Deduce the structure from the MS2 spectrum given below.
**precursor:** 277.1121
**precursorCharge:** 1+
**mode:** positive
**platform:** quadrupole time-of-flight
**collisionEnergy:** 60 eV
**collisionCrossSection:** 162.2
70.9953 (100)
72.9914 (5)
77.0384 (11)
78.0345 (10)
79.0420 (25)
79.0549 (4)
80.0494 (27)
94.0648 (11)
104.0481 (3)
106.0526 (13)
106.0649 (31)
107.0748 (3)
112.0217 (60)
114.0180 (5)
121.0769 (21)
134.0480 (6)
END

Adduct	[M+H]+
Formula	C13H16N4OS
Smiles	Cc1nc(CNC(=O)NC(C)c2ccncc2)cs1
